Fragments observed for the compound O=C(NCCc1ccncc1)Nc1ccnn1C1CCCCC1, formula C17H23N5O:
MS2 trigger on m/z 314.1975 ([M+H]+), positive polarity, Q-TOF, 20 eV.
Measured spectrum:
106.065|100 <C7H8N+>,314.198|49 <C17H24N5O+>,232.120|36 <C11H14N5O+>,127.062|14 <C4H7N4O+>,209.140|9 <C10H17N4O+>,149.071|3 <C8H9N2O+>,166.134|3 <C9H16N3+>,188.144|3
